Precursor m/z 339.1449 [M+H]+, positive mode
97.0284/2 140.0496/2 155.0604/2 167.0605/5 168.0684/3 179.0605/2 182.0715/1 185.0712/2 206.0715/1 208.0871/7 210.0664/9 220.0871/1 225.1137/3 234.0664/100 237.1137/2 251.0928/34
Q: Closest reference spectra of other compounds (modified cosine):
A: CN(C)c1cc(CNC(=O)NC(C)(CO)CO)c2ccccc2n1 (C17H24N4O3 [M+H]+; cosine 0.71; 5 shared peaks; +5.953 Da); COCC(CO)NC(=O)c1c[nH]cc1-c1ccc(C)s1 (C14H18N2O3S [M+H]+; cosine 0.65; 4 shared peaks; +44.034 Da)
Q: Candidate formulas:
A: C18H18N4O3 (-0.8 ppm), C17H26Cl2F2 (-1.0 ppm), C10H22N6O5S (+1.1 ppm), C13H18F4N4O2 (+3.1 ppm); 27 CHNOPSFCl formulas within 5 ppm
Q: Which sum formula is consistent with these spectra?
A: C18H18N4O3
Q: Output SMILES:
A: c12cc(NC(=O)C3(O)CCOC3)cnc1n(-c1ccccc1)nc2C
Q: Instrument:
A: Orbitrap ID-X
Q: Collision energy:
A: NCE 60%
